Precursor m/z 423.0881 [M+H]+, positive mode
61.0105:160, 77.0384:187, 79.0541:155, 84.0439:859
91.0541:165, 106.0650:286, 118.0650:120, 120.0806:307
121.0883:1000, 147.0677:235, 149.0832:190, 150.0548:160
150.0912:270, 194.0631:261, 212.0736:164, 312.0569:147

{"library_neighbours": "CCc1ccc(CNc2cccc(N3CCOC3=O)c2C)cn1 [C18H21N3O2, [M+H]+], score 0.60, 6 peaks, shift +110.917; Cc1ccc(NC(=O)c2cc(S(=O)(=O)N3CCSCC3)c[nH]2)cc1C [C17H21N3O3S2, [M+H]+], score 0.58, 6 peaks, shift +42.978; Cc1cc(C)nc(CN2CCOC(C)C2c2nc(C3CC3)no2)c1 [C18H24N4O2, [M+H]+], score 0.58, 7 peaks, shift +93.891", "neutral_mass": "422.0818", "formula": "C15H22N2O8S2", "fragments": "212.0736 C10H14NO2S+; 194.0631 C10H12NOS+; 84.0439 C4H6NO+; 77.0384 C6H5+", "smiles": "Cc1ccc(S(=O)(=O)NC(CCC(=O)O)C(=O)O)c(C)c1N(C)S(C)(=O)=O", "instrument": "Orbitrap ID-X, MSn scans merged into one pseudo-MS2", "collision_energy": "NCE 20/30/40/60 merged"}
